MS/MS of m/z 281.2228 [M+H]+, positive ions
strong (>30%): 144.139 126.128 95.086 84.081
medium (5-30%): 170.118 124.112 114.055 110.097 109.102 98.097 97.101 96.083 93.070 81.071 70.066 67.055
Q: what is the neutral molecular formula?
C16H28N2O2
What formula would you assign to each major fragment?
144.139 C8H18NO+; 126.128 C8H16N+; 109.102 C8H13+; 95.086 C7H11+; 84.081 C5H10N+
Indicative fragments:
84.081 = tetrahydropyridinium (piperidine type)
Substructures:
alcohol; urea; piperidine
What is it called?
N-[(cyclohex-1-en-1-yl)methyl]-4-ethyl-4-(hydroxymethyl)piperidine-1-carboxamide
Structure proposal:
CCC1(CO)CCN(C(=O)NCC2=CCCCC2)CC1
MS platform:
Bruker timsTOF Pro 2
Collision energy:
40 eV
CCS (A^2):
172.4
